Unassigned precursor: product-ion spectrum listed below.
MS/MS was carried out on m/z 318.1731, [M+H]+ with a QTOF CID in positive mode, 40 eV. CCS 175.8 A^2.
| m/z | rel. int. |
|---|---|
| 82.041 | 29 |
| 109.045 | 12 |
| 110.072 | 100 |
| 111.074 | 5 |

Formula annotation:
C16H20FN5O
Output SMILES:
CCn1ncc(CNC2CCN(Cc3ccc(F)cc3)C2=O)n1
